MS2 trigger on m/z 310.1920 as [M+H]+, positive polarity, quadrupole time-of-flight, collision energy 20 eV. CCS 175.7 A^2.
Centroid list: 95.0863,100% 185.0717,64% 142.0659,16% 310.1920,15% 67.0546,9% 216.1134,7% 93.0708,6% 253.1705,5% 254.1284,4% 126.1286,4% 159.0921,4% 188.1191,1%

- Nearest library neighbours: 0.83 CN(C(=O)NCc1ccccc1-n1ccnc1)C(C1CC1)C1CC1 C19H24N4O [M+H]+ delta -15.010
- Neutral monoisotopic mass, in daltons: 309.1841
- Which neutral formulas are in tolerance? C19H23N3O (+2.0 ppm), C14H29FNO3P (-7.1 ppm), C13H28ClN3O3 (+9.1 ppm), C12H28N3O4P (+9.6 ppm); 16 CHNOPSFCl formulas within 10 ppm
- Which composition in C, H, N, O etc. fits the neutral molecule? C19H23N3O
- For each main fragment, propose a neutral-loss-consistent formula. 185.0717 C11H9N2O+; 142.0659 C10H8N+; 95.0863 C7H11+
- What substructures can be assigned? urea, benzene ring, pyridine
- What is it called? 3-(dicyclopropylmethyl)-3-methyl-1-[(quinolin-8-yl)methyl]urea
- Identify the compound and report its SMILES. CN(C(=O)NCc1cccc2cccnc12)C(C1CC1)C1CC1
